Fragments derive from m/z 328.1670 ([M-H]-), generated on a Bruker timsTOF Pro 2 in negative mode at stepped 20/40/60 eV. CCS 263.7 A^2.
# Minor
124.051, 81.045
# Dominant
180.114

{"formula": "C18H23N3O3", "smiles": "Cc1c(C(=O)NCC(C(=O)O)c2ccccc2)cnn1C(C)(C)C"}
